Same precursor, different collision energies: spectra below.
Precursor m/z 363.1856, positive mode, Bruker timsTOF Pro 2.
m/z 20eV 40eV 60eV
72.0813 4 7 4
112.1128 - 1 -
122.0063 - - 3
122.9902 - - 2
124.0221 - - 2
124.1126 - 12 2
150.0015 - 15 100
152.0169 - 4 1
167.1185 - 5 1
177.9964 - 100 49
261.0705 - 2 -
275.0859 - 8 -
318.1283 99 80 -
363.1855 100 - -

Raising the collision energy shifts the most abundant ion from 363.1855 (C18H27N4O2S+) to 150.0015 (C7H4NOS+).
Which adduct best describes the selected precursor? [M+H]+
Key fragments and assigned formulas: 318.1283 C16H20N3O2S+; 177.9964 C8H4NO2S+; 150.0015 C7H4NOS+; 124.1126 C8H14N+
Give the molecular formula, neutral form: C18H26N4O2S
Output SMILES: CN(C)CCN1CCC(CNC(=O)c2cnc(-c3ccco3)s2)CC1
